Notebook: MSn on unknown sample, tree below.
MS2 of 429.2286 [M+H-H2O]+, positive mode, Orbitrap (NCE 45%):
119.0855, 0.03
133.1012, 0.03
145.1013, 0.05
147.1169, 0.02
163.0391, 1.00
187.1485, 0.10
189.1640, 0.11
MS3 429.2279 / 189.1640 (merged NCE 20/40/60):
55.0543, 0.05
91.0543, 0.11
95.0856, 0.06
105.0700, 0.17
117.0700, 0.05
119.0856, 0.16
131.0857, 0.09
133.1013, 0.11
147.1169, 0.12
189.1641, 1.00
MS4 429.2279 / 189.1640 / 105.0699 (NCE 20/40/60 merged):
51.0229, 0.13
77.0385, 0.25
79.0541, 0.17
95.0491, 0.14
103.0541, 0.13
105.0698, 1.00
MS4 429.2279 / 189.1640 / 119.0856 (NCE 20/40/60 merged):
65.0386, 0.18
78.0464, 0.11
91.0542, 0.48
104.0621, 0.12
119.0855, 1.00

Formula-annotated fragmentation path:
C25H33O6+, minus C11H12O6 gives C14H21+, minus C6H12 gives C8H9+
C25H33O6+, minus C11H12O6 gives C14H21+, minus C5H10 gives C9H11+
{"formula": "C25H34O7", "smiles": "CC(=O)OC1C(O)CC2(C)C(CCC(C)C23Cc2c(O)cc(CO)c(C=O)c2O3)C1(C)C", "reported_from": "Stachybotrys chartarum"}
